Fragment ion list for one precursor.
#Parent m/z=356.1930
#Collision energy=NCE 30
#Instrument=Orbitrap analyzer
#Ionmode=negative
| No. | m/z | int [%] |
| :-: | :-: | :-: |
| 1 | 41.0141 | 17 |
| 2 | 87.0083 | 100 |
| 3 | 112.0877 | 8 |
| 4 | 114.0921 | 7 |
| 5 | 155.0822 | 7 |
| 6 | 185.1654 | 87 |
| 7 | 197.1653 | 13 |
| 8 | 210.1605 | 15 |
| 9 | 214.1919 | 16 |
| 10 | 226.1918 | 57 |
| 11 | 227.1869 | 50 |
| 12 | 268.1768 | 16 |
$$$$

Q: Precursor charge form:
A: [M-H]-
Q: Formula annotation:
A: C15H27N5O5
Q: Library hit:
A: (2S,3S)-3-[[(2S)-1-(4-carbamimidamidobutylamino)-4-methyl-1-oxopentan-2-yl]carbamoyl]oxirane-2-carboxylic acid
Q: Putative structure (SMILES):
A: CC(C)CC(NC(=O)C1OC1C(=O)O)C(=O)NCCCCN=C(N)N
